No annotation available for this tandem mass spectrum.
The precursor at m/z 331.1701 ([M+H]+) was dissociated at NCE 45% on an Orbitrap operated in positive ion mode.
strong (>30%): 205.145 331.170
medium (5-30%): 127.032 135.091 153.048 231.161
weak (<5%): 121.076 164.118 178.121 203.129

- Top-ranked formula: C16H22N6S
- Structure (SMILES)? Cc1nc(N2CCCC2)cc(N2CCN(c3nccs3)CC2)n1
